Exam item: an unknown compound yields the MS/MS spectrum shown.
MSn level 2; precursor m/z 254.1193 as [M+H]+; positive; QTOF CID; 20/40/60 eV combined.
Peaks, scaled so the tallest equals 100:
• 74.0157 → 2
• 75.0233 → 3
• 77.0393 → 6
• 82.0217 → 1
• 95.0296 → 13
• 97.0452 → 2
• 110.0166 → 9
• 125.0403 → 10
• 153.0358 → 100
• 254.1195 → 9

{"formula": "C13H16FNO3", "smiles": "COc1ccc(C(=O)NCC2CCCO2)cc1F"}
